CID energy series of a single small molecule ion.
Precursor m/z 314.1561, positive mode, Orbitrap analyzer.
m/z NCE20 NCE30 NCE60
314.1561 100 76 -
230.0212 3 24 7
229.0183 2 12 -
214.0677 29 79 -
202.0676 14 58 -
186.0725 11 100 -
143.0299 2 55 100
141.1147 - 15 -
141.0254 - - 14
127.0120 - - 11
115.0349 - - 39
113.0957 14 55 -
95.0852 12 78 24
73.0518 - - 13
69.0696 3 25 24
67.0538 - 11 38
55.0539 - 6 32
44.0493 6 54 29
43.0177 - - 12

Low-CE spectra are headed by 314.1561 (C16H22F2NO3+); high-CE spectra are headed by 143.0299 (C7H5F2O+).
{"adduct": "[M+H]+", "fragments": "214.0677 C10H10F2NO2+, 202.0676 C9H10F2NO2+, 186.0725 C9H10F2NO+, 143.0299 C7H5F2O+, 141.1147 C8H15NO+, 115.0349 C6H5F2+, 113.0957 C7H13O+, 95.0852 C7H11+", "formula": "C16H21F2NO3", "smiles": "CN(CC1(C)CCOCC1)C(=O)COc1ccc(F)c(F)c1"}
